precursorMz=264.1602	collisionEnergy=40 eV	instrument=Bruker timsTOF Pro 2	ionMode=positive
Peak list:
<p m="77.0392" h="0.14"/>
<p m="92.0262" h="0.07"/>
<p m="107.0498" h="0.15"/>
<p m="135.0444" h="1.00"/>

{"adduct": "[M+H]+", "neutral_mass": "263.1521", "formula": "C15H21NO3", "precursor_ion": "C15H22NO3+", "fragments": "135.0444 C8H7O2+; 107.0498 C7H7O+; 92.0262 C6H4O+; 77.0392 C6H5+", "diagnostic_ions": "135.0444 = methylenedioxybenzyl or methoxybenzoyl, 77.0392 = phenyl", "smiles": "COc1ccc(C(=O)N2CCCC(C)C2CO)cc1"}
